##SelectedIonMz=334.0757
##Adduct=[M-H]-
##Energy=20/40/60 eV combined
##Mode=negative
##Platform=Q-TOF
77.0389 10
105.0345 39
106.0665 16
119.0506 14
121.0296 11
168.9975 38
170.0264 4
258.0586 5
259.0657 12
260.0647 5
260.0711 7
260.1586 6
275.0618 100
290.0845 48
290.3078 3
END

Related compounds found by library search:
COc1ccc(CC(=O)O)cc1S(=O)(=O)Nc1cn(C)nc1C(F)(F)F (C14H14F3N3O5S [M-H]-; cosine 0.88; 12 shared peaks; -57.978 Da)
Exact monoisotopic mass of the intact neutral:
335.0827
Which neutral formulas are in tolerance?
C16H17NO5S (+0.7 ppm), C16H15ClFN3O2 (-2.1 ppm), C9H20ClF2N5S2 (+3.9 ppm), C11H15ClFN5O4 (+9.9 ppm); 78 CHNOPSFCl formulas within 10 ppm
What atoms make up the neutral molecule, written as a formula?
C16H17NO5S
What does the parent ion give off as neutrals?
CO2 (carbon dioxide) to 290.0845
Deduced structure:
COc1ccc(CC(=O)O)cc1S(=O)(=O)Nc1cccc(C)c1
Proper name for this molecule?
2-{4-methoxy-3-[(3-methylphenyl)sulfamoyl]phenyl}acetic acid
